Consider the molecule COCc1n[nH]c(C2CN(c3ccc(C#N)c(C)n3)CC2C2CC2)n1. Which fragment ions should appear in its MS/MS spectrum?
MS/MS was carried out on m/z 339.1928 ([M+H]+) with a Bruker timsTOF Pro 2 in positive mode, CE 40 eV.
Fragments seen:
134.071  20; 146.072  67; 162.103  48; 184.088  82; 196.088  21
224.119  22; 226.135  100; 253.145  37
CCS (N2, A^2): 190.2
